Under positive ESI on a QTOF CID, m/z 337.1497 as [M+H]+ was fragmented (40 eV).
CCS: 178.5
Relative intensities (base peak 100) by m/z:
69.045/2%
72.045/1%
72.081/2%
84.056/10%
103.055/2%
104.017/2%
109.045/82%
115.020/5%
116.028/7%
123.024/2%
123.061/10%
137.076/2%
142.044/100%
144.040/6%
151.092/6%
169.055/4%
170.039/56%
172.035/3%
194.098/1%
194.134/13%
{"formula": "C16H21FN4OS", "smiles": "CC(Sc1nncn1C)C(=O)NCC(C)(C)c1ccccc1F"}
